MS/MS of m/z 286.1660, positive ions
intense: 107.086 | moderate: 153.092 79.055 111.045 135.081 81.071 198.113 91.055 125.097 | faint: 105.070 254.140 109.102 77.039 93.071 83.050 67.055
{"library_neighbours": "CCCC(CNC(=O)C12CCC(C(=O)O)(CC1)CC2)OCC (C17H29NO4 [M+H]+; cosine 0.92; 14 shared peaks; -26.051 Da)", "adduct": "[M+H]+", "candidate_formulas": "C15H19N5O (-0.8 ppm), C14H23NO5 (+3.9 ppm), C12H25F2NO2S (+4.6 ppm), C8H24N5O4P (+7.5 ppm); 14 CHNOPSFCl formulas within 10 ppm", "formula": "C14H23NO5", "name": "4-[(3-hydroxy-2-methoxypropyl)carbamoyl]bicyclo[2.2.2]octane-1-carboxylic acid", "smiles": "C1CC2(C(=O)O)CCC1(C(=O)NCC(CO)OC)CC2", "instrument": "Bruker timsTOF Pro 2", "collision_energy": "40 eV", "ccs": "167.9"}
